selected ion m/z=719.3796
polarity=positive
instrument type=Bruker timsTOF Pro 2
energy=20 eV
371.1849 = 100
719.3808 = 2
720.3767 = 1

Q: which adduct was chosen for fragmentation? [2M+Na]+. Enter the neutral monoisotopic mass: 348.1950. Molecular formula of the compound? C21H24N4O.
